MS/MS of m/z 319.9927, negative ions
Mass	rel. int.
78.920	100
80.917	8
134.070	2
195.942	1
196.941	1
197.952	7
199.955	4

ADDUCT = [M-H]-
FORMULA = C14H12BrNO3
FRAGMENTS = 78.920 Br-
GROUPS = amide, benzene ring, furan, aryl bromide
SMILES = O=C(NC1CCOc2c(Br)cccc21)c1ccoc1
NAME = N-(8-bromo-3,4-dihydro-2H-1-benzopyran-4-yl)furan-3-carboxamide
INSTRUMENT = Bruker timsTOF Pro 2
COLLISION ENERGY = 60 eV
CCS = 165.1
